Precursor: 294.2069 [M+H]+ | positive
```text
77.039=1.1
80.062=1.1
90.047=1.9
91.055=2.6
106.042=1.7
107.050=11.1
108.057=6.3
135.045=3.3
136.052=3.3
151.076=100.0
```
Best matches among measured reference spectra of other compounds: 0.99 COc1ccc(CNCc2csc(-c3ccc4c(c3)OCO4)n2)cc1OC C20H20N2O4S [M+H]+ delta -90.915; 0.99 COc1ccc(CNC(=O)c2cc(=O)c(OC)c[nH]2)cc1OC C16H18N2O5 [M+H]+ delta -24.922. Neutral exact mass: 293.1991. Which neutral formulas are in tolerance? C17H27NO3 (+1.8 ppm), C14H28FNO4 (-2.1 ppm), C11H28N5O2P (+5.3 ppm); 9 CHNOPSFCl formulas within 10 ppm. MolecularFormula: C17H27NO3. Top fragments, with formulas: 151.076 C9H11O2+, 136.052 C8H8O2+, 135.045 C8H7O2+, 108.057 C7H8O+, 107.050 C7H7O+. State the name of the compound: [(3,4-dimethoxyphenyl)methyl]({[(2R,3R)-2-(propan-2-yl)oxolan-3-yl]methyl})amine. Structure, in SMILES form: COc1ccc(CNCC2CCOC2C(C)C)cc1OC. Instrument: Bruker timsTOF Pro 2. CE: 40 eV. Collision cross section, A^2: 174.2.
